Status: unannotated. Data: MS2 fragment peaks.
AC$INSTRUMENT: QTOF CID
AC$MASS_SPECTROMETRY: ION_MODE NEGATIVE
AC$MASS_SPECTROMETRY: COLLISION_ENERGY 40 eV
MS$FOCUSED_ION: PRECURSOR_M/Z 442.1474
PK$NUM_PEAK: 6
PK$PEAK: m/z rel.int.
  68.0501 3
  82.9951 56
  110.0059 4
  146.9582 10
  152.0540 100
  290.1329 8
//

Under [M+HCOO]-, neutral M equals 442.1474 - 44.9982 = 397.1492 Da.
There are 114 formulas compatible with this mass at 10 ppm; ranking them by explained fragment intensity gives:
C14H23F3N5O3P +0.3 ppm, 100%
C18H27N3O3S2 -0.5 ppm, 100%
C13H28ClN7OS2 +1.7 ppm, 100%
C10H24Cl2F3N9 +2.1 ppm, 100%
C18H27N3O3S2 or C10H24Cl2F3N9? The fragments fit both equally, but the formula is C18H27N3O3S2 (-0.5 ppm, RDBE 7).
Going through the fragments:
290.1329 C15H20N3OS-, loss of C4H8O4S
152.0540 C8H10NS-, loss of C11H18N2O5S
146.9582 C4H3O2S2-, loss of C15H25N3O3
110.0059 C5H4NS-, loss of C14H24N2O5S
82.9951 C4H3S-, loss of C15H25N3O5S
Substructures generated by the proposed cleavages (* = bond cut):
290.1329 *c1sccc1C(*)NC(=O)NC1CCN(CC(=C)C)CC1
146.9582 *c1ccsc1S(*)(=O)=O
82.9951 *c1ccsc1*
Structure: C=C(C)CN1CCC(NC(=O)NC2CC(C)S(=O)(=O)c3sccc32)CC1 (C18H27N3O3S2).
